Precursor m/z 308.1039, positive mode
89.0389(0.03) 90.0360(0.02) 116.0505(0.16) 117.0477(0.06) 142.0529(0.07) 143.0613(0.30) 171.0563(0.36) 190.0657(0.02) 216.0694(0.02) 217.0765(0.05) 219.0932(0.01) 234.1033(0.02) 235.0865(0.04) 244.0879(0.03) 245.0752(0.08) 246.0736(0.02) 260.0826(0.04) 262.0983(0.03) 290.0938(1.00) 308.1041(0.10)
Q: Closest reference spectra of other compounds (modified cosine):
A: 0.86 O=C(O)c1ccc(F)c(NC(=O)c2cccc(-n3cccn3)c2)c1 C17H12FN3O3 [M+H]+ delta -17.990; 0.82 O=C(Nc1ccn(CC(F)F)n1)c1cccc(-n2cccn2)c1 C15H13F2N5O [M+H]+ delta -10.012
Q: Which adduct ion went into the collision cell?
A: [M+H]+
Q: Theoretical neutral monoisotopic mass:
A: 307.0957
Q: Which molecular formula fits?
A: C17H13N3O3
Q: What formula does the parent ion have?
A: C17H14N3O3+
Q: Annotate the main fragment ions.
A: 290.0938 C17H12N3O2+; 260.0826 C16H10N3O+; 171.0563 C10H7N2O+; 143.0613 C9H7N2+; 142.0529 C9H6N2+; 89.0389 C7H5+
Q: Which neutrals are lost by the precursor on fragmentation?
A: H2O (water) to 290.0938
Q: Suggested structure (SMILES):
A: O=C(O)c1cccc(NC(=O)c2cccc(-n3cccn3)c2)c1
Q: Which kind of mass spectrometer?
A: Bruker timsTOF Pro 2
Q: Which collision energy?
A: 20/40/60 eV combined
Q: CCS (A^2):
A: 164.7
